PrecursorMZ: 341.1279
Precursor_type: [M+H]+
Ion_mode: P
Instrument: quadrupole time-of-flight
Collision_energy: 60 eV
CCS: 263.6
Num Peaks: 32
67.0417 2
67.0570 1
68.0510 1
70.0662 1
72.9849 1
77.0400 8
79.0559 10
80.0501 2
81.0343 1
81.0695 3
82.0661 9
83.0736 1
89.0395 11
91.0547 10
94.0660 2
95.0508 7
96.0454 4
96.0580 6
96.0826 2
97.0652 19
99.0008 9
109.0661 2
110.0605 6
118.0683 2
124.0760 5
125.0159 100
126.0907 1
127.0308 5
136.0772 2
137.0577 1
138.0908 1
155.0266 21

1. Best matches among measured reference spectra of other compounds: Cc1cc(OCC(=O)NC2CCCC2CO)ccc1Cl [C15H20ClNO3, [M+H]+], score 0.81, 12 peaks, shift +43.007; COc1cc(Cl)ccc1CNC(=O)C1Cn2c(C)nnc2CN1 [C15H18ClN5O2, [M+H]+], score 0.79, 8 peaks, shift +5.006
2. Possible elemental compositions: C14H17F5N2O2 (-1.2 ppm), C16H21ClN2O4 (+4.8 ppm), C13H23Cl2FN4O (-7.9 ppm), C8H20ClF3N6O3 (-9.2 ppm), C9H18ClFN8O3 (+9.4 ppm); 72 CHNOPSFCl formulas within 10 ppm
3. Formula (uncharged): C16H21ClN2O4
4. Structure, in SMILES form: Cc1cc(Cl)ccc1OCC(=O)NCC1(C(N)=O)CCOCC1
